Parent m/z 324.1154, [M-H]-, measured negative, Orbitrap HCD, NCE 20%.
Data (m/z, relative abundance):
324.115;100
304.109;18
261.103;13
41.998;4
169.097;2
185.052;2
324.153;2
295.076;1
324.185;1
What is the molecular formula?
C15H17F2N3O3
Peak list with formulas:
304.109 C15H15FN3O3-, 261.103 C14H14FN2O2-, 41.998 CNO-
Any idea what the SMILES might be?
CCC1(CC)NC(=O)N(CC(=O)Nc2ccc(F)cc2F)C1=O
